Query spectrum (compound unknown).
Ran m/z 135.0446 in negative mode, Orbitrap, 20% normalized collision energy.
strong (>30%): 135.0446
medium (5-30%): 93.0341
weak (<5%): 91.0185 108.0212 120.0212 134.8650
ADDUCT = [M-H]-
FORMULA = C8H8O2
RDBE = 5
CLASS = Organooxygen compounds / Carbonyl compounds
SMILES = c1cc(O)ccc1C(C)=O
NAME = 4'-Hydroxyacetophenone
REPORTED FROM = Picea abies, Dysoxylum lenticellare, Artemisia herba-alba, among others
